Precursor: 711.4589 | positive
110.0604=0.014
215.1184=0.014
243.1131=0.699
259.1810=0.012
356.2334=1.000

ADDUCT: [2M+H]+
FORMULA: C21H29N3O2
FRAGMENTS: 356.2334 C21H30N3O2+; 243.1131 C14H15N2O2+
SMILES: Cc1ccc(C(=O)N2CC(C)CC(C)C2)cc1NCc1c(C)noc1C
INSTRUMENT: Bruker timsTOF Pro 2
COLLISION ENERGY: 20/40/60 eV combined
CCS: 263.8
